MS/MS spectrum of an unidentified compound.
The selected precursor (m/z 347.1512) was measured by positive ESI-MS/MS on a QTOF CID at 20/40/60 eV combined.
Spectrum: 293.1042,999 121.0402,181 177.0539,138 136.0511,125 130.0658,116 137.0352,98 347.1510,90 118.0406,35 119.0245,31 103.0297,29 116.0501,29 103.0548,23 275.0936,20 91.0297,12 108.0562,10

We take [M+H]+, so the intact neutral weighs 347.1512 - 1.0073 = 346.1439 Da.
Filtering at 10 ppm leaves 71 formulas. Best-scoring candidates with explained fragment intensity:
C20H18N4O2 +2.7 ppm, 100%
C10H16F2N10O2 +3.9 ppm, 100%
C17H22ClF3N2 +4.5 ppm, 65%
C12H22N6O4S +4.6 ppm, 100%
C15H19ClN8 +5.2 ppm, 68%
Result: C20H18N4O2 (+2.7 ppm, RDBE 14). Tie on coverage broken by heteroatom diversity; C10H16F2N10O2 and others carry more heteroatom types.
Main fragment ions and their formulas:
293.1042 C16H13N4O2+, loss of C4H6
177.0539 C8H7N3O2+, loss of C12H12N
136.0511 C6H6N3O+, loss of C14H13NO
130.0658 C9H8N+, loss of C11H11N3O2
118.0406 C6H4N3+, loss of C14H15NO2
Pieces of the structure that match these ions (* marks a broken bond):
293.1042 *Oc1ccc(-c2noc(CCc3ccc(C#N)cc3)n2)cn1
130.0658 *CCc1ccc(C#N)cc1
The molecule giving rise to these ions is N#Cc1ccc(CCc2nc(-c3ccc(OCC4CC4)nc3)no2)cc1 (C20H18N4O2).
